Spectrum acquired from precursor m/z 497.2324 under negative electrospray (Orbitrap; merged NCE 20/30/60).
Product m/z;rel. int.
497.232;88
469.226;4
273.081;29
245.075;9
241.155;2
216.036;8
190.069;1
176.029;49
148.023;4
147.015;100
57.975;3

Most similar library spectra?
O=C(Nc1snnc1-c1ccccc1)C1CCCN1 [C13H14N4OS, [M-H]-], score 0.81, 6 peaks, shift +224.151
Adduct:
[M-H]-
Give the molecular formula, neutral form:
C25H34N6O3S
Interpreted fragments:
273.081 C13H13N4OS-; 245.075 C13H13N2OS-; 176.029 C8H6N3S-
Class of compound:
Carboxylic acids and derivatives / Amino acids, peptides, and analogues
Give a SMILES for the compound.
CNC(C)C(=O)NC(C(=O)N1CCCC1C(=O)Nc1snnc1-c1ccccc1)C1CCCCC1
